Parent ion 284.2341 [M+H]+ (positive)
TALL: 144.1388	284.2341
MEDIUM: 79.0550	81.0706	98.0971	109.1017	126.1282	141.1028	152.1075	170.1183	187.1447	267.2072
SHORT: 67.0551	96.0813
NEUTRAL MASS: 283.2260
CANDIDATE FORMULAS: C15H29N3O2 (+3.0 ppm), C8H26FN9O (+8.4 ppm), C10H27F2N7 (-9.8 ppm)
FORMULA: C15H29N3O2
FRAGMENTS: 267.2072 C15H27N2O2+; 170.1183 C9H16NO2+; 144.1388 C8H18NO+; 141.1028 C7H13N2O+; 81.0706 C6H9+
RDBE: 3
GROUPS: alcohol, primary amine, urea
SMILES: NCC1CCC(NC(=O)N2CCCC(CCO)CC2)C1
INSTRUMENT: Bruker timsTOF Pro 2
COLLISION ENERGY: stepped 20/40/60 eV
